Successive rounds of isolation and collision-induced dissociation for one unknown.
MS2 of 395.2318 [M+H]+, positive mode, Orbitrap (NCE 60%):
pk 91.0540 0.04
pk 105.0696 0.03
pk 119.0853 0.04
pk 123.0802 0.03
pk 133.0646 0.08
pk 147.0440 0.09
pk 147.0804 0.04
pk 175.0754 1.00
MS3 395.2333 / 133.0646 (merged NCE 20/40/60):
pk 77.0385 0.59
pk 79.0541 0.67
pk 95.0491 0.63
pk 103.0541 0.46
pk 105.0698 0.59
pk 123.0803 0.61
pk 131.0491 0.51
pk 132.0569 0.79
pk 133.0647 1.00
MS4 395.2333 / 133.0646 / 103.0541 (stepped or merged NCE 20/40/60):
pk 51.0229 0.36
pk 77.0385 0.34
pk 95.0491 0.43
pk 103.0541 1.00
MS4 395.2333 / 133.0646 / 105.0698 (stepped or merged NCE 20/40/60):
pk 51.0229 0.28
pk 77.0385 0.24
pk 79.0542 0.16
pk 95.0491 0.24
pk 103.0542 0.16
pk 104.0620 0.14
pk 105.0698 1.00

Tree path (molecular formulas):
C24H31N2O3+, minus C15H22N2O2 gives C9H9O+, minus CH2O gives C8H7+
C24H31N2O3+, minus C15H22N2O2 gives C9H9O+, minus CO gives C8H9+
FORMULA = C24H30N2O3
CLASS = 1-benzopyrans
NAME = chromafenozide
SMILES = Cc1cc(C)cc(C(=O)N(NC(=O)c2ccc3c(c2C)CCCO3)C(C)(C)C)c1
